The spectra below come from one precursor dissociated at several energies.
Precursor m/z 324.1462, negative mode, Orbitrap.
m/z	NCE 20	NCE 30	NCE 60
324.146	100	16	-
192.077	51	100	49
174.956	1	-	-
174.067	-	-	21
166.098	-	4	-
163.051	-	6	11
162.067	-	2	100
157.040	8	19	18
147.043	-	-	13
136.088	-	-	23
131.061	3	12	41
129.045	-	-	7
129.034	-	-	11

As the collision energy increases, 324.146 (C17H18N5O2-) gives way to 162.067 (C8H8N3O-) as the dominant ion.
Question: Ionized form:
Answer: [M-H]-
Question: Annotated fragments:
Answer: 192.077 C9H10N3O2-, 174.067 C9H8N3O-, 163.051 C8H7N2O2-, 162.067 C8H8N3O-, 157.040 C9H5N2O-, 147.043 C7H5N3O-, 136.088 C7H10N3-, 131.061 C8H7N2-
Question: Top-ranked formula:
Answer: C17H19N5O2
Question: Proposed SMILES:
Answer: O=C(Cc1ccc2cn[nH]c2c1)Nc1cc(C2CCOCC2)[nH]n1
Question: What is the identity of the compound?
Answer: 2-(1H-indazol-6-yl)-N-[5-(oxan-4-yl)-1H-pyrazol-3-yl]acetamide
